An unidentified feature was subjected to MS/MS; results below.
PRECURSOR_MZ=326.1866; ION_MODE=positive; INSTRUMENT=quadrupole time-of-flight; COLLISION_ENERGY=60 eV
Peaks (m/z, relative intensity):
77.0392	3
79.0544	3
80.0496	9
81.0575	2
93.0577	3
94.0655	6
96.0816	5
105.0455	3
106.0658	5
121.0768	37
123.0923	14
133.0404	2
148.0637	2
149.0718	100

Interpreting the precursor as [M+H]+ gives M = 326.1866 - 1.0073, i.e. 325.1793 Da.
Exam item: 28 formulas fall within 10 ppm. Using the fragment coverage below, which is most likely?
C19H23N3O2 +0.9 ppm, 100%
C16H24FN3O3 -2.6 ppm, 100%
C12H20FN9O +5.7 ppm, 100%
Rather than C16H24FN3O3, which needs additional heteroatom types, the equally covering C19H23N3O2 is selected (+0.9 ppm, RDBE 10).
Given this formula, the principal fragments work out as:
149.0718 C8H9N2O+, loss of C11H15NO
123.0923 C7H11N2+, loss of C12H13NO2
121.0768 C7H9N2+, loss of C12H15NO2
106.0658 C7H8N+, loss of C12H16N2O2
105.0455 C6H5N2+, loss of C13H19NO2
94.0655 C6H8N+, loss of C13H16N2O2
80.0496 C5H6N+, loss of C14H18N2O2
Substructures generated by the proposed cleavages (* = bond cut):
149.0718 *C(=O)Nc1ccc(C)nc1C
123.0923 *Nc1ccc(C)nc1C
121.0768 *Nc1ccc(C)nc1C
106.0658 *c1ccc(C)nc1C
We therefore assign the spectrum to Cc1ccc(NC(=O)NCC2(c3ccccc3)CC(O)C2)c(C)n1, a compound of formula C19H23N3O2.
